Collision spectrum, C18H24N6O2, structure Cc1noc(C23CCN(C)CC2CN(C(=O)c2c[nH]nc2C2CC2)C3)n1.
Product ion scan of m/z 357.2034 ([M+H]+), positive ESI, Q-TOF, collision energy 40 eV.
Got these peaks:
big peaks (>30%): m/z 107.061	135.056	180.114	223.156
mid-size peaks (5-30%): m/z 80.050	96.081	192.114	221.140
Ion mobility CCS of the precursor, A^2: 185.9
